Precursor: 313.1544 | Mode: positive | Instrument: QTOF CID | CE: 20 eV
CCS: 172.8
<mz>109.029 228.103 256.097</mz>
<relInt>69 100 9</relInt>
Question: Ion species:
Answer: [M+H]+
Question: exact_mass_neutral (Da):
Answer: 312.1474
Question: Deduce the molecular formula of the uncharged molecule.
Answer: C18H20N2O3
Question: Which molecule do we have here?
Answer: N-cyclopropyl-2-[(2-methylfuran-3-yl)formamido]-3-phenylpropanamide
Question: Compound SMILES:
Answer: Cc1occc1C(=O)NC(Cc1ccccc1)C(=O)NC1CC1
